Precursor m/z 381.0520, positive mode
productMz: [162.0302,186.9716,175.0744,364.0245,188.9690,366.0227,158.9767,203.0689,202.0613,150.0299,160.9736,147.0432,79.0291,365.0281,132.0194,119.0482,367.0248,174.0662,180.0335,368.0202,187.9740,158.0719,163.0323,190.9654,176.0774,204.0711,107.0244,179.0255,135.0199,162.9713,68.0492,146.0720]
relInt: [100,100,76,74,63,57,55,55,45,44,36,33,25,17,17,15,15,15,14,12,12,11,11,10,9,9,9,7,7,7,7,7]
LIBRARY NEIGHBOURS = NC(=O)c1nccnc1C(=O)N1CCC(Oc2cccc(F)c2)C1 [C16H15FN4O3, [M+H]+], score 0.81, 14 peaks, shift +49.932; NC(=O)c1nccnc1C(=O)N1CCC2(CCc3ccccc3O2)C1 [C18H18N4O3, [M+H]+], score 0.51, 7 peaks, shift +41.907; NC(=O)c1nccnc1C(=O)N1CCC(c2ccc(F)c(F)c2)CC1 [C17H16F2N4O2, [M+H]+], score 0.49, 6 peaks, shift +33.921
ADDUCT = [M+H]+
FORMULA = C16H14Cl2N4O3
FRAGMENTS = 364.0245 C16H12Cl2N3O3+, 202.0613 C10H8N3O2+, 186.9716 C8H5Cl2O+, 162.0302 C7H4N3O2+, 158.9767 C7H5Cl2+
GROUPS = amide, benzene ring, pyrrolidine, aryl chloride
SMILES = NC(=O)c1nccnc1C(=O)N1CCC(Oc2ccc(Cl)c(Cl)c2)C1
NAME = 3-[3-(3,4-dichlorophenoxy)pyrrolidine-1-carbonyl]pyrazine-2-carboxamide
INSTRUMENT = Bruker timsTOF Pro 2
COLLISION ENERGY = 40 eV
CCS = 179.3
